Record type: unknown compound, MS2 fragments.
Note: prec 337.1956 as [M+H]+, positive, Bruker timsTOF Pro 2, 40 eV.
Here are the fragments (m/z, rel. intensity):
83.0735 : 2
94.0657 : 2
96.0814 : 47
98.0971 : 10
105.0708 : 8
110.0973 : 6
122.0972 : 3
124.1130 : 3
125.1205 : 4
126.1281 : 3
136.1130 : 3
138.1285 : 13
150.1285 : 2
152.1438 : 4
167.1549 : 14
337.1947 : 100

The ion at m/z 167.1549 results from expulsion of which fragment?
C8H10O2S
What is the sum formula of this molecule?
C18H28N2O2S
Sum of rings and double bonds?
6
Groups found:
tertiary amine; sulfonamide; benzene ring; piperidine; pyrrolidine
Structure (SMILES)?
CCc1ccccc1S(=O)(=O)N1CCC(C2CCN(C)CC2)C1
